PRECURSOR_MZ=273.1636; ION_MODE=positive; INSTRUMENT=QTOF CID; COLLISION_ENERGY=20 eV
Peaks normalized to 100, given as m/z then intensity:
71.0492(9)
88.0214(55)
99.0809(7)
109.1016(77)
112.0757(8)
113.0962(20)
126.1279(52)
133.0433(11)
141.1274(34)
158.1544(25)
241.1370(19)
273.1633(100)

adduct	[M+H]+
neutral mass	272.1558
precursor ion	C13H25N2O2S+
fragments	158.1544 C9H20NO+, 141.1274 C9H17O+, 126.1279 C8H16N+, 109.1016 C8H13+, 88.0214 C3H6NS+
formula	C13H24N2O2S
rdbe	3
groups	amide; methoxy; secondary amine; thioether
smiles	CCC1(CC)C(NC(=O)C2CSCN2)CC1OC
